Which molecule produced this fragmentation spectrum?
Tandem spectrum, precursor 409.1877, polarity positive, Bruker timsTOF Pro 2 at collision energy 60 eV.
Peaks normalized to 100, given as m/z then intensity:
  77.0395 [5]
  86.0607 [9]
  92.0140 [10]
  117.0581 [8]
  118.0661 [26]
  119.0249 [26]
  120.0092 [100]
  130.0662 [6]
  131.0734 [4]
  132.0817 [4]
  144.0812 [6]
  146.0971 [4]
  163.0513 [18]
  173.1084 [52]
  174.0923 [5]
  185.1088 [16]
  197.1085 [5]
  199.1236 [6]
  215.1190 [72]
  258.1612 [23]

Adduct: [M+H]+
Formula: C22H24N4O4
Smiles: COC(=O)c1ccc(C(=O)N2CCOCC2c2c(C)nn(-c3ccccc3)c2C)[nH]1
